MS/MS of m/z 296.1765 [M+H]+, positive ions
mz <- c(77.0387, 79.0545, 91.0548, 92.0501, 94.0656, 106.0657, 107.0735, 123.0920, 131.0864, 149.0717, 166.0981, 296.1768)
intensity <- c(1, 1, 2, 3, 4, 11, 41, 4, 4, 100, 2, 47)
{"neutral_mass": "295.1685", "formula": "C18H21N3O", "groups": "urea, benzene ring, pyridine", "smiles": "Cc1ccc(CNC(=O)NC2(C)Cc3ccccc3C2)cn1", "instrument": "Bruker timsTOF Pro 2", "collision_energy": "20/40/60 eV combined", "ccs": "173.3"}
